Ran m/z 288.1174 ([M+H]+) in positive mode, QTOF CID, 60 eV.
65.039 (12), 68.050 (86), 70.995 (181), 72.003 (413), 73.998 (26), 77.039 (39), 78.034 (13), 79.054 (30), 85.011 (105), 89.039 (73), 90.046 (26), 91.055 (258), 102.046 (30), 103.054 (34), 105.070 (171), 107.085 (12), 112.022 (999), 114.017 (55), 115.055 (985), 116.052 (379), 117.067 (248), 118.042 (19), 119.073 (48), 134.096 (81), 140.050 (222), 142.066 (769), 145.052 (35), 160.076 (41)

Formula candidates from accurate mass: C11H20ClF2NO3 (+0.5 ppm), C15H17N3OS (+3.1 ppm), C11H23ClFNO2S (-7.3 ppm), C10H17F4N3S (+7.6 ppm); 30 CHNOPSFCl formulas within 10 ppm
Predicted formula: C15H17N3OS
Moieties: urea, benzene ring, thiazole
Candidate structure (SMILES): Cc1csc(CNC(=O)N2CCc3ccccc3C2)n1
